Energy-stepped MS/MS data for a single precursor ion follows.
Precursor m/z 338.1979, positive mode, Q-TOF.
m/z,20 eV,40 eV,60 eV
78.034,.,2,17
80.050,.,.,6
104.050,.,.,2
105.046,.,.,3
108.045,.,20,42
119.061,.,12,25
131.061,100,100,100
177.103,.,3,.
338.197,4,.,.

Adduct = [M+H]+
Fragments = 131.061 C8H7N2+, 119.061 C7H7N2+, 108.045 C6H6NO+, 78.034 C5H4N+
Formula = C19H23N5O
Smiles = Cn1cccc1C(=O)NC1CCN(Cc2cnc3ccccn23)CC1
